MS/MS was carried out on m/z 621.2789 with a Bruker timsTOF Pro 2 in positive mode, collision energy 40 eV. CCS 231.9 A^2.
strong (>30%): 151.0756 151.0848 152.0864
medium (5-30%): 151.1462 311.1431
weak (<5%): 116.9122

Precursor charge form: [2M+H]+
Uncharged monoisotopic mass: 310.1351
Which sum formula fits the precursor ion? C30H45N4O6S2+
Note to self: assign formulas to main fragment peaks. 151.0756 C9H11O2+
Peak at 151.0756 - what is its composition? C9H11O2+
Elemental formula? C15H22N2O3S
Anyone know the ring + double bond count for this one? 6
Which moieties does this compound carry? amide, methoxy, secondary amine, thioether, benzene ring
Suggested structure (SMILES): CCN(Cc1ccc(OC)c(OC)c1)C(=O)C1CSCN1
Identified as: (4S)-N-[(3,4-dimethoxyphenyl)methyl]-N-ethyl-1,3-thiazolidine-4-carboxamide
